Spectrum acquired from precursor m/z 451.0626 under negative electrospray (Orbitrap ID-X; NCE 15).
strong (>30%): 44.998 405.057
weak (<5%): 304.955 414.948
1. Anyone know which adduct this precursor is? [M+HCOO]-
2. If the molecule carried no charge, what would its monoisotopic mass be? 406.0641
3. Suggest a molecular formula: C17H19BrN4O3
4. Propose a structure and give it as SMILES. COc1ccc(Br)c(C(=O)N2CCC(n3cc(NC(C)=O)cn3)C2)c1
